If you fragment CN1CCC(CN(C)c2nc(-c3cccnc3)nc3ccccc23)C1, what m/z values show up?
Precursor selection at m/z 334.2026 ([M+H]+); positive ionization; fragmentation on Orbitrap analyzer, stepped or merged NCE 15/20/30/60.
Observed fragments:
```
44.049 (I=3)
55.054 (I=15)
70.065 (I=15)
84.081 (I=19)
96.081 (I=21)
98.096 (I=18)
177.102 (I=3)
181.076 (I=17)
206.071 (I=3)
208.087 (I=100)
289.155 (I=9)
334.202 (I=58)
```
